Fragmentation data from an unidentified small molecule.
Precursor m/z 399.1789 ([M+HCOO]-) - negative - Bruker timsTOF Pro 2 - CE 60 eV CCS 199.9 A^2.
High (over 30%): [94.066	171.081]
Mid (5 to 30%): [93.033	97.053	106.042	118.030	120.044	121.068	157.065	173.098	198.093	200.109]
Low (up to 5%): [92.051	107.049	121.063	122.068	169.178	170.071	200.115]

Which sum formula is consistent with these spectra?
C18H22N6O2
Suggested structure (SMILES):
Cn1nnnc1CCNC(=O)N1CCC2(C=Cc3ccccc3O2)CC1
